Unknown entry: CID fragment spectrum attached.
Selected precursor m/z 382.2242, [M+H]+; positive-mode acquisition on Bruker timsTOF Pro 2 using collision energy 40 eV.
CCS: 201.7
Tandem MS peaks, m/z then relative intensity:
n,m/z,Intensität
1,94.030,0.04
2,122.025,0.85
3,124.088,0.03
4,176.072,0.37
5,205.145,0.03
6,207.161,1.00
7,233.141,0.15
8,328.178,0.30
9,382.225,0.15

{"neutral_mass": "381.2165", "precursor_ion": "C21H28N5O2+", "fragments": "207.161 C11H19N4+, 176.072 C10H10NO2+, 122.025 C6H4NO2+", "formula": "C21H27N5O2", "rdbe": "11", "groups": "amide; pyridine; piperidine", "smiles": "O=C(c1ccc(OCC2CC2)nc1)N1CCC(c2nnc3n2CCCC3)CC1"}
